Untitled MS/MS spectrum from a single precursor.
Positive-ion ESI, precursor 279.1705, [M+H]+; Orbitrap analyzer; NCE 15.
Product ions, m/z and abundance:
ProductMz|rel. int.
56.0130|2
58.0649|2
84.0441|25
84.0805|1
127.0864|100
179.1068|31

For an [M+H]+ ion, the uncharged species has mass 279.1705 - 1.0073 = 278.1632 Da.
6 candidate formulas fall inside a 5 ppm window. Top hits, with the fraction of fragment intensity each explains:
C15H22N2O3 +0.7 ppm, 100%
C8H22N8OS -1.8 ppm, 100%
C12H23FN2O4 -3.5 ppm, 81%
C10H23ClN6O +3.7 ppm, 100%
C9H23N6O2P +4.4 ppm, 100%
Coverage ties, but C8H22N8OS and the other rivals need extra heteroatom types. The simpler C15H22N2O3 is right (+0.7 ppm; RDBE 6).
Which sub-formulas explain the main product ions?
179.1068 C11H15O2+, loss of C4H8N2O
127.0864 C6H11N2O+, loss of C9H12O2
84.0441 C4H6NO+, loss of C11H17NO2
Cleavage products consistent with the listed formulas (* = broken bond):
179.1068 *C(C)c1cc(OC)c(OC)cc1C
127.0864 *C(C)NC(=O)N1CCC1
84.0441 *C(=O)N1CCC1
Output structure COc1cc(C)c(C(C)NC(=O)N2CCC2)cc1OC, formula C15H22N2O3.
